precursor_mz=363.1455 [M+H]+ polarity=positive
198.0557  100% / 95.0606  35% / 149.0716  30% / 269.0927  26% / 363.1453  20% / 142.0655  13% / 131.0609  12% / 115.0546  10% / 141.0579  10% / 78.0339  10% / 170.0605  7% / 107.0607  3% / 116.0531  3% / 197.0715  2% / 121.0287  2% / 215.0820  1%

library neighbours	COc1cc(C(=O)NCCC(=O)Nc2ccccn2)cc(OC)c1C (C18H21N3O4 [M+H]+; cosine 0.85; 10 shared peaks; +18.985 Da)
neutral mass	362.1379
formula	C20H18N4O3
fragments	198.0557 C12H8NO2+, 149.0716 C8H9N2O+, 95.0606 C5H7N2+
smiles	O=C(CCNC(=O)c1ccc(Oc2cccnc2)cc1)Nc1ccccn1
instrument	Bruker timsTOF Pro 2
collision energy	stepped 20/40/60 eV
ccs	194.9
